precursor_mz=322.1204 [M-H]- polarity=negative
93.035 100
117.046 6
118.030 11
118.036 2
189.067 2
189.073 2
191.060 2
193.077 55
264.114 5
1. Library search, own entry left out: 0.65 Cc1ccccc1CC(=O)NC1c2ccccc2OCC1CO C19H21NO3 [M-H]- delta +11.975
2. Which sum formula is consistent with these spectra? C18H17N3O3
3. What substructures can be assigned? amide; benzene ring
4. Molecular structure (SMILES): O=C(COc1ccccc1)Nc1cccc(-c2nnc(CC)o2)c1
5. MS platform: Bruker timsTOF Pro 2
6. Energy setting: 40 eV
7. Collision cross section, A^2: 185.3
